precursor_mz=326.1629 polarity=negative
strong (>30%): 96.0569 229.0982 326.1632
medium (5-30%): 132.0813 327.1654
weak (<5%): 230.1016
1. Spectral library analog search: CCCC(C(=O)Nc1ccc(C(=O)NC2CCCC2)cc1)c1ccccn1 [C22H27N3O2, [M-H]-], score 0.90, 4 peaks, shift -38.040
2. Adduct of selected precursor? [M-H]-
3. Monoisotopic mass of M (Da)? 327.1695
4. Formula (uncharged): C17H21N5O2
5. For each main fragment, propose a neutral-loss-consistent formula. 229.0982 C13H13N2O2-, 132.0813 C9H10N-, 96.0569 C4H6N3-
6. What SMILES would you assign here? n1cc(CC(=O)NC2CCN(Cc3ccc(C)cc3)C2=O)n(C)n1
7. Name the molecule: 2-(1-methyl-1H-1,2,3-triazol-5-yl)-N-{1-[(4-methylphenyl)methyl]-2-oxopyrrolidin-3-yl}acetamide
8. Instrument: Bruker timsTOF Pro 2
9. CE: 20 eV
10. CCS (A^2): 181.4
